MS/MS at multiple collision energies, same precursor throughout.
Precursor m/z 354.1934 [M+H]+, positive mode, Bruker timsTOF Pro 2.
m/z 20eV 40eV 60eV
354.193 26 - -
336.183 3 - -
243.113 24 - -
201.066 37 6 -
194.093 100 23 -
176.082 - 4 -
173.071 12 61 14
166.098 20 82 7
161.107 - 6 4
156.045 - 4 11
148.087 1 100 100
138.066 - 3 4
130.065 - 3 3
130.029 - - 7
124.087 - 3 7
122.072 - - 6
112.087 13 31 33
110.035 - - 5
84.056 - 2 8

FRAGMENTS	243.113 C14H15N2O2+, 201.066 C11H9N2O2+, 173.071 C10H9N2O+, 166.098 C8H12N3O+, 156.045 C10H6NO+, 148.087 C8H10N3+, 112.087 C5H10N3+
FORMULA	C19H23N5O2
SMILES	CCc1cc(NC(=O)CCc2nc(-c3ccc(C(C)C)cc3)no2)[nH]n1
